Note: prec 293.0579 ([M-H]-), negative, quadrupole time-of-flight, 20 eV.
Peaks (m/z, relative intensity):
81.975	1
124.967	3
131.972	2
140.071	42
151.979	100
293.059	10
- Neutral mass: 294.0650
- Precursor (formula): C11H12F3N2O2S-
- From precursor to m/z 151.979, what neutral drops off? C7H11NO2
- Which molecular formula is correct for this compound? C11H13F3N2O2S
- Resolved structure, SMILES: O=C(NCC1(O)CCCC1)c1ncsc1C(F)(F)F
